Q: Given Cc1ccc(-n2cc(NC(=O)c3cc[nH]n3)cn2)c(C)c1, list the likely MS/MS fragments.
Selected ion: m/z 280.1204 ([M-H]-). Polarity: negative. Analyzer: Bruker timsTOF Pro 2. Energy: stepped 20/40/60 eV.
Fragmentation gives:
67.0308	7	C3H3N2-
94.0172	5
106.0414	6
130.0663	2
148.0392	6
157.0765	3	C10H9N2-
159.0311	4	C7H3N4O-
159.0923	3	C10H11N2-
169.0767	2	C11H9N2-
185.0723	20	C11H9N2O-
226.0988	5
253.1098	48
280.1208	100	C15H14N5O-
Ion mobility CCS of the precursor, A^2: 174.4
